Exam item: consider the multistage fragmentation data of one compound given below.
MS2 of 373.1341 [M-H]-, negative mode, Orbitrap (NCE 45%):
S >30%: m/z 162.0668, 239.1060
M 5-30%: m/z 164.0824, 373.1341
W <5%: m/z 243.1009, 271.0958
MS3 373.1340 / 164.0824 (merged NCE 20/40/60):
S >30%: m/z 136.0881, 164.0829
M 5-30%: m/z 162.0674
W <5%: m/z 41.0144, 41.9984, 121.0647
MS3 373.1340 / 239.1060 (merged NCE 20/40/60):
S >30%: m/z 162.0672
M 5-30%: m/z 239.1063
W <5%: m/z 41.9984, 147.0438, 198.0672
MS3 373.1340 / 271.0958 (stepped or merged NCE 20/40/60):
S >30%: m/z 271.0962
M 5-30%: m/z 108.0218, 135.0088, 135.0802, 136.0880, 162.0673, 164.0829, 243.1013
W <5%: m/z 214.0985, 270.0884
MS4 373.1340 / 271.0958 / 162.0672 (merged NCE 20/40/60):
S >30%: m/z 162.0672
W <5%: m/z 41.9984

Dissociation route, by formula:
C18H21N4O3S-, minus C10H11NO2S gives C8H10N3O-
C18H21N4O3S-, minus C4H8NO2S gives C14H13N3O-
Question: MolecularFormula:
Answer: C18H22N4O3S
Question: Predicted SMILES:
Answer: Cc1c(NC(=O)c2ccc(S(=O)(=O)N3CCCC3)cc2)n[nH]c1C1CC1
